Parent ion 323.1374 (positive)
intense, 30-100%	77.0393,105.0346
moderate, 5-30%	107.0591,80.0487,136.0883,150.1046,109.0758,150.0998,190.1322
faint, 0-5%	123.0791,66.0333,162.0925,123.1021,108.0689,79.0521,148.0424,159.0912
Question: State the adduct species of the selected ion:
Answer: [M+Na]+
Question: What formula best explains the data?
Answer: C17H20N2O3
Question: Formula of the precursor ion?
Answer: C17H20N2NaO3+
Question: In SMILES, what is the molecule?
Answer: CCc1nc(C(=O)NCC2CCOC2c2ccccc2)co1
Question: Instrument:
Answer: Bruker timsTOF Pro 2
Question: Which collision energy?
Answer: 60 eV
Question: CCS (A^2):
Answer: 178.9
